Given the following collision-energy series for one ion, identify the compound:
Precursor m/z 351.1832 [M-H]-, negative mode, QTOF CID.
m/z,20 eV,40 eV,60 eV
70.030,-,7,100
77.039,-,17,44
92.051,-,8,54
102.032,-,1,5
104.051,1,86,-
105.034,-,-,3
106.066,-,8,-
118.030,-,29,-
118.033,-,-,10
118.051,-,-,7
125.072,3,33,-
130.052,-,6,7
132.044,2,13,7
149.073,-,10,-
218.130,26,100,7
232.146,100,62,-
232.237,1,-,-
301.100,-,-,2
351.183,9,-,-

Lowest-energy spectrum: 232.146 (C13H18N3O-) on top. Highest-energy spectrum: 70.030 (C3H4NO-) on top.
1. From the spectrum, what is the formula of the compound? C20H24N4O2
2. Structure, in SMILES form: O=C(NCc1ccccc1)NC1CCN(C(=O)Nc2ccccc2)CC1
